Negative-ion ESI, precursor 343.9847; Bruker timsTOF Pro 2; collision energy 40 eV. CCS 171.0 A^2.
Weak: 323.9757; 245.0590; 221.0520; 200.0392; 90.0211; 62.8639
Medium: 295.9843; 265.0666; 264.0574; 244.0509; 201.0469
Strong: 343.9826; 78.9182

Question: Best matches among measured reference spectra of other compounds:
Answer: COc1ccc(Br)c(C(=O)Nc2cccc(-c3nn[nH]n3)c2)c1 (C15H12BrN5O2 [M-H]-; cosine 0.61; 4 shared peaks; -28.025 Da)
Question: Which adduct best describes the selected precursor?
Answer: [M-H]-
Question: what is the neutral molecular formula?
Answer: C15H9BrFN3O
Question: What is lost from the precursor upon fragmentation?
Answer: Br (a bromine radical) to 265.0666
Question: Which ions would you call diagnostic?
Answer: 78.9182 = bromide
Question: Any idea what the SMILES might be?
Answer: O=c1[nH]c(C=Cc2ccc(Br)c(F)c2)nc2cnccc12
Question: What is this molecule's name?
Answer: 2-[2-(4-bromo-3-fluorophenyl)ethenyl]-3H,4H-pyrido[3,4-d]pyrimidin-4-one
